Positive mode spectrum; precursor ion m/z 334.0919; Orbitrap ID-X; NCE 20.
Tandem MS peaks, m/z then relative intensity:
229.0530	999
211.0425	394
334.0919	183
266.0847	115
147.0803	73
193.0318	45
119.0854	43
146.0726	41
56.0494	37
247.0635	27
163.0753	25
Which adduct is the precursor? [M+H]+
Neutral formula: C14H17F2NO4S
State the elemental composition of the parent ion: C14H18F2NO4S+
Calculate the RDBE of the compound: 6
Annotation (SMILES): CC1(C)Cc2cccc(S(=O)(=O)N3CC(OC(F)F)C3)c2O1
Proposed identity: 3-(difluoromethoxy)-1-[(2,2-dimethyl-2,3-dihydro-1-benzofuran-7-yl)sulfonyl]azetidine
